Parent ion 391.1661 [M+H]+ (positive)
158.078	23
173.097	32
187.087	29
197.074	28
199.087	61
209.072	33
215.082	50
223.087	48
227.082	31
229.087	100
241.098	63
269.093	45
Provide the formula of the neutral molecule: C23H22N2O4
Structure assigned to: 5-{5-[(2,4-dimethylphenoxy)methyl]furan-2-carbonyl}-2,3,4,5-tetrahydro-1H-1,5-benzodiazepin-2-one
Please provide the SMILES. O=C(c1ccc(COc2ccc(C)cc2C)o1)N1CCC(=O)Nc2ccccc21
Which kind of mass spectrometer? Bruker timsTOF Pro 2
Collision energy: 40 eV
Collision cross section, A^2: 189.9
